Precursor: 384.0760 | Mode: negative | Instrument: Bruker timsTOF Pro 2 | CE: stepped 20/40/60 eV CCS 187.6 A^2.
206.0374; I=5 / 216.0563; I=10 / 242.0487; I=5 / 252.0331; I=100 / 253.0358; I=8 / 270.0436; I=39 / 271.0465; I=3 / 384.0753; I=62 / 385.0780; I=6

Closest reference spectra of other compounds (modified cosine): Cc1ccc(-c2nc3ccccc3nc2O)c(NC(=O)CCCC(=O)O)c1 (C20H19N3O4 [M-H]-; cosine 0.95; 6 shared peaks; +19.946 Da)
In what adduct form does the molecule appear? [M-H]-
Determine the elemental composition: C19H16ClN3O4
Structure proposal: c1(O)nc2ccccc2nc1-c1ccc(Cl)cc1NC(=O)CCCC(=O)O
